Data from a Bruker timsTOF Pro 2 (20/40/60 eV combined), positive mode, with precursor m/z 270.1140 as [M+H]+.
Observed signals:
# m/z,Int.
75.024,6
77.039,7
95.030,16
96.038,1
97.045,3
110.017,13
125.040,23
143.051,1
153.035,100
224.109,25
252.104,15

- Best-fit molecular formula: C13H16FNO4
- What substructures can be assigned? carboxylic acid; amide; methoxy; benzene ring; aryl fluoride
- Best-matching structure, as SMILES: COc1cc(C(=O)NCC(C)(C)C(=O)O)ccc1F
